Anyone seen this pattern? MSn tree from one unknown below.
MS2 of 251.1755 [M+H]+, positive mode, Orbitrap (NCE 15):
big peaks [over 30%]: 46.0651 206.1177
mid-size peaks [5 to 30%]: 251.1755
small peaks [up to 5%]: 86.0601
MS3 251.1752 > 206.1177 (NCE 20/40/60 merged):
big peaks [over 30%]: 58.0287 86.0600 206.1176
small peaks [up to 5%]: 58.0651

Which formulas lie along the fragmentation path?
C14H23N2O2+ -(C2H7N)-> C12H16NO2+
{"formula": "C14H22N2O2", "smiles": "CCN(C)C(=O)Oc1cccc(C(C)N(C)C)c1", "name": "rivastigmine"}
